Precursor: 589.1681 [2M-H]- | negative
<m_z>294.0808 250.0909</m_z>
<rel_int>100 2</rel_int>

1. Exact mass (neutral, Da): 295.0878
2. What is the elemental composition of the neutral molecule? C14H17NO4S
3. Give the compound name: 1-(2,3-dihydro-1H-indene-5-sulfonyl)pyrrolidine-3-carboxylic acid
4. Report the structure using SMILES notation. O=C(O)C1CCN(S(=O)(=O)c2ccc3c(c2)CCC3)C1
5. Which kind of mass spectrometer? Bruker timsTOF Pro 2
6. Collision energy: 20 eV
7. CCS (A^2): 222.6
